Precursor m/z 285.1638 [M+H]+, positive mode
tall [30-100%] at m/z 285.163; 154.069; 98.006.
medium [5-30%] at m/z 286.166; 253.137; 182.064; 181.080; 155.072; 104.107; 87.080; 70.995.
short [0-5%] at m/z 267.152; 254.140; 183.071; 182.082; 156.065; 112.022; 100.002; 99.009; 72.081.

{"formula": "C14H24N2O2S", "groups": "amide, methoxy, thiazole", "smiles": "CCC(COC)NC(=O)Cc1csc(C(C)(C)C)n1", "instrument": "Bruker timsTOF Pro 2", "collision_energy": "20/40/60 eV combined", "ccs": "172.6"}
